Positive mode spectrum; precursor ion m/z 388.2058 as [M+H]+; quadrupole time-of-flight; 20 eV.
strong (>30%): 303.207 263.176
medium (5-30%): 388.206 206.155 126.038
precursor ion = C21H30N3O2S+
fragments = 303.207 C18H27N2O2+, 263.176 C15H23N2O2+, 206.155 C13H20NO+, 126.038 C6H8NS+
formula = C21H29N3O2S
groups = amide; methoxy; secondary amine; benzene ring; thiazole
smiles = COc1ccc(C2CCCCCN2C(=O)CNC(C)(C)c2nccs2)cc1
name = 1-[2-(4-methoxyphenyl)azepan-1-yl]-2-{[2-(1,3-thiazol-2-yl)propan-2-yl]amino}ethan-1-one
